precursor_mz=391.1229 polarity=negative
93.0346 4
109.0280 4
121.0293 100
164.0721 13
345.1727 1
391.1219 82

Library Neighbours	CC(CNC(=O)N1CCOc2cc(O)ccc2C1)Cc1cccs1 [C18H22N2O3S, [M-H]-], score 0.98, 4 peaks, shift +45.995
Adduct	[M-H]-
Neutral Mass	392.1303
Candidate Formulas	C20H22ClFN2O3 (-0.3 ppm), C16H23F2N2O5P (-2.8 ppm), C14H26F2O8S (-3.7 ppm), C18H18F6N2O (-5.5 ppm), C9H17F5N10S (+5.9 ppm); 150 CHNOPSFCl formulas within 10 ppm
Formula	C20H22ClFN2O3
Smiles	CC(C)(CNC(=O)N1CCOc2cc(O)ccc2C1)c1cccc(Cl)c1F
Instrument	Bruker timsTOF Pro 2
Collision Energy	stepped 20/40/60 eV
Ccs	194.7
